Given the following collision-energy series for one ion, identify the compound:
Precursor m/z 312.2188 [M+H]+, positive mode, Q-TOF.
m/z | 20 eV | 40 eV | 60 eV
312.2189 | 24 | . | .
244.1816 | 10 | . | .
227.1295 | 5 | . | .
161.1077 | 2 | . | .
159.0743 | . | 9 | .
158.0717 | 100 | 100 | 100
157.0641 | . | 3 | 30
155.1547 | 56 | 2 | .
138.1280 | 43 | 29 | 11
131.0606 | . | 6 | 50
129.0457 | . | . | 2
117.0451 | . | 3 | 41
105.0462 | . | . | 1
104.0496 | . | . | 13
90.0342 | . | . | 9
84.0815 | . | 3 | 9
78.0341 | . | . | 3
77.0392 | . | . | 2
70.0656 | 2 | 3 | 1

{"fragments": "244.1816 C15H22N3+; 158.0717 C9H8N3+; 157.0641 C9H7N3+; 155.1547 C9H19N2+; 138.1280 C9H16N+; 131.0606 C8H7N2+; 117.0451 C7H5N2+; 104.0496 C7H6N+", "formula": "C18H25N5", "smiles": "c1cncc(C(NC2CC(N3CCCCC3)C2)c2ncc[nH]2)c1"}
